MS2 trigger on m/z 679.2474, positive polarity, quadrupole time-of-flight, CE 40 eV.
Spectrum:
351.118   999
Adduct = [2M+Na]+
Formula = C15H16N6O3
Rdbe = 11
